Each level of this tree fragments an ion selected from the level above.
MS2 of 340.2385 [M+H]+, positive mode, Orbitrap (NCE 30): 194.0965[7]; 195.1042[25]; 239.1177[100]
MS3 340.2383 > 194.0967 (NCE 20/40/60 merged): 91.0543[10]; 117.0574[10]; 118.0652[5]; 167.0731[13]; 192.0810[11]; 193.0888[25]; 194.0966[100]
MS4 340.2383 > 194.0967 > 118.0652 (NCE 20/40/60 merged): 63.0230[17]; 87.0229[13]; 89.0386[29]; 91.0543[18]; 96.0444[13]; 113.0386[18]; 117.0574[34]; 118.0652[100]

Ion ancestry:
C21H30N3O+ -(C7H18N2O)-> C14H12N+ -(C6H4)-> C8H8N+
What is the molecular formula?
C21H29N3O
What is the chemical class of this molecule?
Pheniramines
Predicted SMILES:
CC(C)N(CCC(C(N)=O)(c1ccccc1)c1ccccn1)C(C)C
Which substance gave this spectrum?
disopyramide
